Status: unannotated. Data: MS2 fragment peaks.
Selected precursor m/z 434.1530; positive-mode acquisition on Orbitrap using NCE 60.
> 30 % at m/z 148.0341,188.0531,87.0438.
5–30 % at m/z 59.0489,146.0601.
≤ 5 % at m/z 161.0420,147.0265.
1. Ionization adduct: [M+H]+
2. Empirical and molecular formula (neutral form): C24H23N3O3S
3. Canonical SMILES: Cc1ccc(-c2csc(Cn3nc(CC4OCCCO4)c4ccccc4c3=O)n2)cc1
4. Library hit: PHT-7.3
